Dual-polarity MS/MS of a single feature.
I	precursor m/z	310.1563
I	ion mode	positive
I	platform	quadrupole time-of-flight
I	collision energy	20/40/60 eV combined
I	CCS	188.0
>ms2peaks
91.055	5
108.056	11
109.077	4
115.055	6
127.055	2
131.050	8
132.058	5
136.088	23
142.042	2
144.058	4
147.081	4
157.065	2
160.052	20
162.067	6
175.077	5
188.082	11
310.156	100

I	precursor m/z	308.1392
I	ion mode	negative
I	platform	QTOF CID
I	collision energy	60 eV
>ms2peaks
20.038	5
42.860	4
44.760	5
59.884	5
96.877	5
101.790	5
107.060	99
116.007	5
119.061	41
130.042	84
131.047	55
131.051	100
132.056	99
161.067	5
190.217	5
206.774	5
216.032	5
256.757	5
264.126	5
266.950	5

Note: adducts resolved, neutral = 309.1490 from 310.1563 as [M+H]+; 309.1465 from 308.1392 as [M-H]-.
Question: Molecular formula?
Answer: C18H19N3O2
Question: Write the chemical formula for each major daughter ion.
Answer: from the [M-H]- precursor, 132.056 C7H6N3-; 131.051 C9H7O-; 131.047 C7H5N3-; 130.042 C7H4N3-; 107.060 C6H7N2-
Question: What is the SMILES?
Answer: COc1cccc(C2CC2C(=O)Nc2cnc(C3CC3)nc2)c1
